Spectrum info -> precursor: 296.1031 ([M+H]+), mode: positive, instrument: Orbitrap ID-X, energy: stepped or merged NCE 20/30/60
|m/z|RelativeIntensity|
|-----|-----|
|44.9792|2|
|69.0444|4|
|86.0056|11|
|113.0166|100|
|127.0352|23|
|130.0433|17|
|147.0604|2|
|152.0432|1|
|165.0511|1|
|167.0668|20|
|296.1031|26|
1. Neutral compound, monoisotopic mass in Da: 295.0955
2. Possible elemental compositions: C14H15F2N3S (+1.2 ppm), C9H19ClN5O2P (-2.3 ppm), C11H14ClN7O (+3.3 ppm); 18 CHNOPSFCl formulas within 5 ppm
3. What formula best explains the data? C14H15F2N3S
4. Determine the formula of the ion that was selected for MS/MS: C14H16F2N3S+
5. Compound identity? Nepicastat
6. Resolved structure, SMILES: NCc1c[nH]c(=S)n1C1CCc2c(F)cc(F)cc2C1
